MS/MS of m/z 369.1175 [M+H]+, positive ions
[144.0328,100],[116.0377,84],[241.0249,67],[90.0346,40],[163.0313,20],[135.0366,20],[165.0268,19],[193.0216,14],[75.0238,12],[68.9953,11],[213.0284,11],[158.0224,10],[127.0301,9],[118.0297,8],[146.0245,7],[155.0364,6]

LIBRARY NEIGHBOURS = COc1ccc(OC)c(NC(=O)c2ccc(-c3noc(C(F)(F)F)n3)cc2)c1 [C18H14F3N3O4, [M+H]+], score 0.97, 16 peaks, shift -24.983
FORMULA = C16H15F3N4O3
FRAGMENTS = 68.9953 CF3+
SMILES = c1cc(-c2noc(C(F)(F)F)n2)ccc1C(=O)N1CCN(C(C)=O)CC1
INSTRUMENT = Bruker timsTOF Pro 2
COLLISION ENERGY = 60 eV
CCS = 190.3
